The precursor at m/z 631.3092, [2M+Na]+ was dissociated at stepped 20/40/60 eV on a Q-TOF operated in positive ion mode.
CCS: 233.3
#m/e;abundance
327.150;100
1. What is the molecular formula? C14H22F2N2O3
2. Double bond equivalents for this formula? 4
